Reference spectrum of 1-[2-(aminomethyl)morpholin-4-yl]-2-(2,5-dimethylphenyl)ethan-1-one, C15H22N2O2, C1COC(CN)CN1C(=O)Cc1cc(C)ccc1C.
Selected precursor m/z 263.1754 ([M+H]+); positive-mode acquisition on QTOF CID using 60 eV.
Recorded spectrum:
|MZ|Relative intensity|
|---:|---:|
|74.0604|2|
|77.0393|25|
|78.0469|7|
|79.0550|8|
|91.0548|91|
|93.0705|4|
|100.0764|4|
|103.0551|19|
|104.0624|22|
|115.0546|12|
|117.0704|23|
|119.0860|100|
